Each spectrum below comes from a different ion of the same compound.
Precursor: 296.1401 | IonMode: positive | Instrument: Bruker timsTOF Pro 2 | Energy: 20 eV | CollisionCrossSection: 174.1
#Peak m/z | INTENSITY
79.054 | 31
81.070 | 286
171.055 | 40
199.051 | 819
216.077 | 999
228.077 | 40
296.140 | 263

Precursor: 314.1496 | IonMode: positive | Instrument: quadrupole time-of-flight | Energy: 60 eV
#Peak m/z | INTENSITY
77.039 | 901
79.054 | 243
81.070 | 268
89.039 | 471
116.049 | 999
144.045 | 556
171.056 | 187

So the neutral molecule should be 313.1434 from 296.1401 as [M+H-H2O]+, 313.1423 from 314.1496 as [M+H]+.
What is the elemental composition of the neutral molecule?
C17H19N3O3
Annotate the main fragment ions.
from the [M+H]+ precursor, 171.056 C10H7N2O+; 81.070 C6H9+; 79.054 C6H7+; 77.039 C6H5+
Deduced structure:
O=C(NCC1(O)CCCC1)c1cnc(Oc2ccccc2)cn1
